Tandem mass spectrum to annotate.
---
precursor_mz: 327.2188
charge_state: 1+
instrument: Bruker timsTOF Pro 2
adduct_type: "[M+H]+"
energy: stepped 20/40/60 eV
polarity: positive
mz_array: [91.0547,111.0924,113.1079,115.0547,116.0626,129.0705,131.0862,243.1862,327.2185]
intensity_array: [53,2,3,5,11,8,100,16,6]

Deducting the [M+H]+ adduct from the precursor gives 327.2188 - 1.0073 = 326.2115 Da.
Formula: C19H26N4O, +2.6 ppm, RDBE 9 (one of 20 candidates at 10 ppm).
Interpreting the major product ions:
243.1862 C16H23N2+, loss of C3H4N2O
131.0862 C10H11+, loss of C9H16N4O
129.0705 C10H9+, loss of C9H18N4O
116.0626 C9H8+, loss of C10H19N4O
115.0547 C9H7+, loss of C10H20N4O
91.0547 C7H7+, loss of C12H20N4O; benzyl/tropylium
Putative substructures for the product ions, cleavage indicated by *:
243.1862 *C(C)N1CCN(CC(C)=Cc2ccccc2)CC1
131.0862 *CC(C)=Cc1ccccc1
129.0705 *CC(C)=Cc1ccccc1
116.0626 *C(C)=Cc1ccccc1
Assigned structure CC(=Cc1ccccc1)CN1CCN(C(C)c2nc(C)no2)CC1; molecular formula C19H26N4O.
